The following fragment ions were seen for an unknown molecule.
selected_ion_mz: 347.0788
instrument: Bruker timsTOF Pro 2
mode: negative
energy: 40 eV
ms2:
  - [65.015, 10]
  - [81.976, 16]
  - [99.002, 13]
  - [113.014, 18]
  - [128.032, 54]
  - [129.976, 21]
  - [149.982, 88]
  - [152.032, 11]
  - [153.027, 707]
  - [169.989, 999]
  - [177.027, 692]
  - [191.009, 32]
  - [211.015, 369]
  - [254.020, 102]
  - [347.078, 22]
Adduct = [M-H]-
Neutral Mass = 348.0856
Formula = C16H14F2N4OS
Groups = amide; aniline nitrogen; nitrile; benzene ring; thiazole; aryl fluoride
Smiles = N#CC1CCCC1NC(=O)c1csc(Nc2cc(F)cc(F)c2)n1
